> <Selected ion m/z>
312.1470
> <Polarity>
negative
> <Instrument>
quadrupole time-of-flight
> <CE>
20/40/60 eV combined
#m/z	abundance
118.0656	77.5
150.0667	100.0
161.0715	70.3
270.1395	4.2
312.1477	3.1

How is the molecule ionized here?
[M-H]-
Formulas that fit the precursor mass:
C16H19N5O2 (+1.3 ppm), C16H27NOS2 (+2.8 ppm), C11H20ClN9 (+4.0 ppm), C9H24N5O5P (+8.8 ppm); 27 CHNOPSFCl formulas within 10 ppm
Top-ranked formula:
C16H19N5O2
Key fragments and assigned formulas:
161.0715 C9H9N2O-; 150.0667 C7H8N3O-; 118.0656 C8H8N-
Index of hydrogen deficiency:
10
Notes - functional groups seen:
urea; benzene ring; pyridine
Q: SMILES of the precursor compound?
CC(NC(=O)NCc1ccccn1)c1ccc(NC(N)=O)cc1
Substance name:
1-{1-[4-(carbamoylamino)phenyl]ethyl}-3-[(pyridin-2-yl)methyl]urea
